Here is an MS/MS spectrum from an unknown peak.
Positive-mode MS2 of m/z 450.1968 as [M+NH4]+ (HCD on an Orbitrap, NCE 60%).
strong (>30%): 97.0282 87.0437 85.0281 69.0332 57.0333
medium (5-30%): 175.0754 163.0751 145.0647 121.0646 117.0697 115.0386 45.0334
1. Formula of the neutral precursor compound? C19H28O11
2. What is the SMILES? OCC1OC(OCCc2ccc(O)cc2)C(OC2OCC(O)(CO)C2O)C(O)C1O
3. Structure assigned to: Darendoside A
4. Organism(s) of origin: Scutellaria orientalis, Ajuga decumbens
